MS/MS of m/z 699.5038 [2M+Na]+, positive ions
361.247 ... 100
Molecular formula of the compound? C19H34N2O3. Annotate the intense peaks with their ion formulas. 361.247 C19H34N2NaO3+. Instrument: Bruker timsTOF Pro 2. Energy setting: 60 eV. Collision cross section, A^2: 266.2.
